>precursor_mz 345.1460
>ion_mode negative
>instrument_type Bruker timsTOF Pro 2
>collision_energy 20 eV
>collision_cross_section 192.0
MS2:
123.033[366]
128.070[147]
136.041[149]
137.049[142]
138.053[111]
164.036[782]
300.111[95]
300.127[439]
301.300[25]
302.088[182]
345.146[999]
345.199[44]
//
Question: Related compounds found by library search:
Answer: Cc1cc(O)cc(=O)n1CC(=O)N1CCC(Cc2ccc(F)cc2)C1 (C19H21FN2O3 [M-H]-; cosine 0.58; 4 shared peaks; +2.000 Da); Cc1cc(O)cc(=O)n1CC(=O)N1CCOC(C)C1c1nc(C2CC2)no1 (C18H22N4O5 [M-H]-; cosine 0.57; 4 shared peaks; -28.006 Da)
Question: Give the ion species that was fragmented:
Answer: [M-H]-
Question: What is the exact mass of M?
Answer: 346.1529
Question: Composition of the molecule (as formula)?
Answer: C18H22N2O5
Question: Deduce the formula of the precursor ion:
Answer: C18H21N2O5-
Question: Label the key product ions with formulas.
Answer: 300.127 C17H18NO4-, 164.036 C8H6NO3-, 123.033 C6H5NO2-
Question: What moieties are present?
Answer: amide; methoxy; benzene ring; furan
Question: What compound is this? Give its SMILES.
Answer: COc1ccc(OC(C)C)c(NC(=O)C(C)NC(=O)c2ccoc2)c1
